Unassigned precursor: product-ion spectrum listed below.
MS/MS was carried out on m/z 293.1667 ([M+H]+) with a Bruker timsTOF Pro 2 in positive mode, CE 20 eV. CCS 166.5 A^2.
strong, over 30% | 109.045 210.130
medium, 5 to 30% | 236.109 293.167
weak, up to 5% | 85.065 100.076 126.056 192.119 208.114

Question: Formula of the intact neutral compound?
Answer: C16H21FN2O2
Question: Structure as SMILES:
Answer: O=C(NC1CC1)N(Cc1cccc(F)c1)CC1CCCO1
Question: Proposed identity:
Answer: 3-cyclopropyl-1-[(3-fluorophenyl)methyl]-1-[(oxolan-2-yl)methyl]urea
